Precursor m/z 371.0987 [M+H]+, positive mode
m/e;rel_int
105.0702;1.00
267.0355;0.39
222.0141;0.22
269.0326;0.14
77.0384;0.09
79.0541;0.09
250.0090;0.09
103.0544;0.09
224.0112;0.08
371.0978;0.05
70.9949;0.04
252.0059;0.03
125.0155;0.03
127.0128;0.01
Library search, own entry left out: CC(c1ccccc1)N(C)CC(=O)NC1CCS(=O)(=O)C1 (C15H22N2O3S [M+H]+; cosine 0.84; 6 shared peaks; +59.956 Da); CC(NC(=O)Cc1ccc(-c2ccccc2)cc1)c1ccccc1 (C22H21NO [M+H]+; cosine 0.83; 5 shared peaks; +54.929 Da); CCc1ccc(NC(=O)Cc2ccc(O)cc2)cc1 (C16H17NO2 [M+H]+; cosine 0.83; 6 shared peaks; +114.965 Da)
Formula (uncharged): C20H19ClN2OS
Report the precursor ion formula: C20H20ClN2OS+
Which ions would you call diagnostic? 125.0155 = chlorobenzyl; 77.0384 = phenyl
Annotation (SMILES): CC(NC(=O)Cc1csc(Cc2cccc(Cl)c2)n1)c1ccccc1
MS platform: Bruker timsTOF Pro 2
Energy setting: 20/40/60 eV combined
CCS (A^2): 191.7
